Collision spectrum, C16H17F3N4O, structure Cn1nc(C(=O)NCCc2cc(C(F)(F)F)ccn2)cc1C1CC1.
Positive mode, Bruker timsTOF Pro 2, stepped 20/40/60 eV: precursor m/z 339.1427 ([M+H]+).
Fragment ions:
80.0501: 11 | 94.0657: 5 | 146.0218: 4 [C6H3F3N+] | 149.0715: 100 [C8H9N2O+] | 166.0980: 6 [C8H12N3O+]
174.0530: 67 [C8H7F3N+] | 178.0980: 5 [C9H12N3O+] | 339.1439: 71 [C16H18F3N4O+]
